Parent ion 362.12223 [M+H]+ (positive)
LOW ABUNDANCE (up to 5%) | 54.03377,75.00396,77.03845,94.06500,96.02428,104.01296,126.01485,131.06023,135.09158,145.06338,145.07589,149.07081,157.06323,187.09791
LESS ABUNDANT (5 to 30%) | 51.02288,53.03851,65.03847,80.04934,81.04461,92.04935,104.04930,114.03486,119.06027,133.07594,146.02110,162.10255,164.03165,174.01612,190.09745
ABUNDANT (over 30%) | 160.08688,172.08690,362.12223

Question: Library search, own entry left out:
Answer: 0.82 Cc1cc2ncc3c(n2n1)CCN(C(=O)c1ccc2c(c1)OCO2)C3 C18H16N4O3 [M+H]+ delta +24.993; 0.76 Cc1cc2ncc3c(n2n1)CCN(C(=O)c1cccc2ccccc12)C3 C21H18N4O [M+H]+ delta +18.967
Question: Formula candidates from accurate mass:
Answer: C17H14F3N5O (-0.3 ppm), C11H16FN7O6 (+1.0 ppm), C11H24NO10P (+3.2 ppm), C13H23Cl2F2N3O2 (+3.9 ppm); 45 CHNOPSFCl formulas within 5 ppm
Question: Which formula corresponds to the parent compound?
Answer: C17H14F3N5O
Question: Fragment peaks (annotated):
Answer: 174.01612 C7H3F3NO+; 172.08690 C10H10N3+; 160.08688 C9H10N3+
Question: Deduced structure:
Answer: Cc1cc2ncc3c(n2n1)CCN(C(=O)c1ccc(C(F)(F)F)nc1)C3
Question: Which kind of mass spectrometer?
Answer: Orbitrap ID-X, MSn scans merged into one pseudo-MS2
Question: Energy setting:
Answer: stepped or merged NCE 20/40/45/60
